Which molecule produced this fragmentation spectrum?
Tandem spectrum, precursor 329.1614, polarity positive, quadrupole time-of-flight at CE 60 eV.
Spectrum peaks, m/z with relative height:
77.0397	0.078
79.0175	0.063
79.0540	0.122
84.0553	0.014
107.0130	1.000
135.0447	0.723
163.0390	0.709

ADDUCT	[M+H]+
FORMULA	C17H20N4O3
GROUPS	amide, benzene ring, piperidine
SMILES	Cn1cnnc1C1CCN(C(=O)c2ccc3c(c2)OCCO3)CC1
